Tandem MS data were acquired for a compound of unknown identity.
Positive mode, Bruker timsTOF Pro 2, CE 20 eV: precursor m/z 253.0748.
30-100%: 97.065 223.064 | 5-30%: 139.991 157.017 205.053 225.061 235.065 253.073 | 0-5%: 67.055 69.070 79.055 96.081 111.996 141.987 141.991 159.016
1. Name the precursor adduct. [M+H-H2O]+
2. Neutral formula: C12H15ClN2O3
3. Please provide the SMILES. O=C(NCC1(O)CCOCC1)c1ccc(Cl)cn1
